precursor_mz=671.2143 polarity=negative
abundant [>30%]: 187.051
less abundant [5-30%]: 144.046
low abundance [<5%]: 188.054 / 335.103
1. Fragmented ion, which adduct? [2M-H]-
2. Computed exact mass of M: 336.1110
3. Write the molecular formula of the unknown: C19H16N2O4
4. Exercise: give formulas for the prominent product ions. 335.103 C19H15N2O4-; 187.051 C10H7N2O2-; 144.046 C9H6NO-
5. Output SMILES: O=C(NCC(C(=O)O)c1ccccc1)c1cc2ccccc2c(=O)[nH]1
6. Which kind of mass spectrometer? Bruker timsTOF Pro 2
7. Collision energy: 40 eV
8. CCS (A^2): 247.6
